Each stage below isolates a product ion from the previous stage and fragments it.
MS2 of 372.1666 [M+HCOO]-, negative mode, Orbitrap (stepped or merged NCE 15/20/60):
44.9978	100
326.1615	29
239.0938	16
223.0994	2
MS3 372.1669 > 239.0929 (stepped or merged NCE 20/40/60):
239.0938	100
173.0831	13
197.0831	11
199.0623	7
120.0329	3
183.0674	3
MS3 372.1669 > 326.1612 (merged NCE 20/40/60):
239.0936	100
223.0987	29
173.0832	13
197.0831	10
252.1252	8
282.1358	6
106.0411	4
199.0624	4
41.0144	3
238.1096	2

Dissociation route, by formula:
C18H22N5O4- -(CH2O2)-> C17H20N5O2-
MolecularFormula: C17H21N5O2. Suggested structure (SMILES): Cc1cccc(-c2nc3nc(C)cc(N(CCO)CCO)n3n2)c1. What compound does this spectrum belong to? 2-[(2-HYDROXYETHYL)[5-METHYL-2-(3-METHYLPHENYL)-[1,2,4]TRIAZOLO[1,5-A]PYRIMIDIN-7-YL]AMINO]ETHAN-1-OL.
